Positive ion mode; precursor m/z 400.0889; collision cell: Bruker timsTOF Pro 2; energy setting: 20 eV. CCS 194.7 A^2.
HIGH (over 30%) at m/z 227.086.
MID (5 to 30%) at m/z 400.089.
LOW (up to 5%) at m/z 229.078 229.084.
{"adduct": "[M+H]+", "candidate_formulas": "C17H19ClFN3O3S (-0.9 ppm), C18H17N5O2S2 (-1.9 ppm), C10H22FNO12S (-7.6 ppm), C10H19ClF4N5O3P (-8.5 ppm); 194 CHNOPSFCl formulas within 10 ppm", "formula": "C17H19ClFN3O3S", "rdbe": "9", "name": "N-(4-chloro-2-fluorophenyl)-2-{[3-(dimethylsulfamoyl)-4-methylphenyl]amino}acetamide", "smiles": "c1cc(NCC(=O)Nc2ccc(Cl)cc2F)cc(S(=O)(=O)N(C)C)c1C"}
